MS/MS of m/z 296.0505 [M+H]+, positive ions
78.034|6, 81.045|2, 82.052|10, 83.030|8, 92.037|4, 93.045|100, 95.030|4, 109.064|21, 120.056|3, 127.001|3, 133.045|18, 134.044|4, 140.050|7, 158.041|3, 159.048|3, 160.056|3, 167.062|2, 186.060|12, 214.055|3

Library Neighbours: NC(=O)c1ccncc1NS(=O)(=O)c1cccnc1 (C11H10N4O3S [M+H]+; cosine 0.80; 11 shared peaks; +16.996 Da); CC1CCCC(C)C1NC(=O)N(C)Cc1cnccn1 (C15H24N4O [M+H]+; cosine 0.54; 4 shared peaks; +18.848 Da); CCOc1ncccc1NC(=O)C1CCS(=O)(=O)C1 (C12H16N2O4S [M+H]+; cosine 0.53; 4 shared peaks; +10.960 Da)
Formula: C12H10FN3O3S
Smiles: NC(=O)c1ccncc1NS(=O)(=O)c1ccc(F)cc1
Instrument: Bruker timsTOF Pro 2
Collision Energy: 60 eV
Ccs: 164.3
